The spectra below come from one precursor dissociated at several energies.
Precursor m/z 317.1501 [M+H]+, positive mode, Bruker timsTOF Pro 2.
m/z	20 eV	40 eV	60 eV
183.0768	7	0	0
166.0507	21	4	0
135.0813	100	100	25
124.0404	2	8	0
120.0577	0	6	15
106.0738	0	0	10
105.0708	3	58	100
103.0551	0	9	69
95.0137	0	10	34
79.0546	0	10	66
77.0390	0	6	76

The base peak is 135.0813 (C9H11O+) when the collision energy is low and 105.0708 (C8H9+) when it is high.
Assigned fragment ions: 166.0507 C8H8NO3+, 135.0813 C9H11O+, 120.0577 C8H8O+, 105.0708 C8H9+, 103.0551 C8H7+, 95.0137 C5H3O2+, 79.0546 C6H7+, 77.0390 C6H5+. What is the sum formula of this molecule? C17H20N2O4. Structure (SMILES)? COc1ccccc1C(C)NC(=O)CCNC(=O)c1ccco1. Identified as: 3-[(furan-2-yl)formamido]-N-[1-(2-methoxyphenyl)ethyl]propanamide.
